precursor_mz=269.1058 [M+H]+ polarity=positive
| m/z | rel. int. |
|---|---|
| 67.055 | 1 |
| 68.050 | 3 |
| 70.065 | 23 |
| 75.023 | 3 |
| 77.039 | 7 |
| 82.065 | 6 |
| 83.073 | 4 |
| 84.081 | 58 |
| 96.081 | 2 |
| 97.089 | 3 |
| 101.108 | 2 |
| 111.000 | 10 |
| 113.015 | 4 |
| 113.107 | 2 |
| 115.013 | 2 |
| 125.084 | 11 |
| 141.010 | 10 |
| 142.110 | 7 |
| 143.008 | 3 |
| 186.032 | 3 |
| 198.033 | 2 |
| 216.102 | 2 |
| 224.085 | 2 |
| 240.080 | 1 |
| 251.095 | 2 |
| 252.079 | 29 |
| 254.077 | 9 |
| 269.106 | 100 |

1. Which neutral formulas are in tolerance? C6H17ClN8S (-0.1 ppm), C8H14F2N4O4 (+0.8 ppm), C9H18FN2O4P (-1.1 ppm), C10H20O6S (+1.7 ppm), C13H17ClN2O2 (+2.5 ppm); 23 CHNOPSFCl formulas within 10 ppm
2. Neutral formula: C13H17ClN2O2
3. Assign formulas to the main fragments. 252.079 C13H15ClNO2+, 142.110 C7H14N2O+, 141.010 C7H6ClO+, 125.084 C7H11NO+, 111.000 C6H4Cl+, 84.081 C5H10N+, 77.039 C6H5+, 70.065 C4H8N+
4. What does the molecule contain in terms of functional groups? amide, primary amine, benzene ring, pyrrolidine, aryl chloride
5. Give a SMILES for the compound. c1ccc(Cl)c(OCC(=O)N2CCCC2CN)c1
6. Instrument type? Bruker timsTOF Pro 2
7. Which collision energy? 20/40/60 eV combined
8. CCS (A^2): 163.3
